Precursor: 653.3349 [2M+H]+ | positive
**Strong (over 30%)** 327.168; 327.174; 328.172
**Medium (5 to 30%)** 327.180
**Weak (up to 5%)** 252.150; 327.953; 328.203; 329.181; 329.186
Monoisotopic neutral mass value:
326.1630
What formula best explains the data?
C19H22N2O3
MS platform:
Bruker timsTOF Pro 2
Energy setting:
20 eV
Collision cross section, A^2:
243.6
